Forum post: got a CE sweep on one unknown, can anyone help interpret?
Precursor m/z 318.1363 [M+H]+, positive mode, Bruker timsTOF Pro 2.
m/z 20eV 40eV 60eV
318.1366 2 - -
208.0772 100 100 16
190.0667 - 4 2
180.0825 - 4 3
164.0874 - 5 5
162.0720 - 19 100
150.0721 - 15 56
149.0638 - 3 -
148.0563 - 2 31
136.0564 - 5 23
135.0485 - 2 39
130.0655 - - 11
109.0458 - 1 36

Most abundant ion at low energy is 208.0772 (C11H11FNO2+); at high energy it is 162.0720 (C10H9FN+).
Formula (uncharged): C15H16FN5O2
What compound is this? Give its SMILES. OC(=O)C1Cc2cc(F)ccc2N(Cc2nnnn2C2CC2)C1
